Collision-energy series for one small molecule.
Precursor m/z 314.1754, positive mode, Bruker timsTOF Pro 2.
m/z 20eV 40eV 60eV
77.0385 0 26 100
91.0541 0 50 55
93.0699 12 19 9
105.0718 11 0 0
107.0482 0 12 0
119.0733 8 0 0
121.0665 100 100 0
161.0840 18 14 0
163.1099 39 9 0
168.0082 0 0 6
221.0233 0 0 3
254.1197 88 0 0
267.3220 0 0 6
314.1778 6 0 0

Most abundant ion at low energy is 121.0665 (C8H9O+); at high energy it is 77.0385 (C6H5+).
Ionized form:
[M+H]+
Major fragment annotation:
254.1197 C16H16NO2+; 161.0840 C10H11NO+; 121.0665 C8H9O+; 107.0482 C7H7O+; 105.0718 C8H9+; 93.0699 C7H9+; 91.0541 C7H7+; 77.0385 C6H5+
Proposed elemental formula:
C19H23NO3
Assigned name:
2-phenoxy-N-({4-[(propan-2-yloxy)methyl]phenyl}methyl)acetamide
Inferred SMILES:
CC(C)OCc1ccc(CNC(=O)COc2ccccc2)cc1
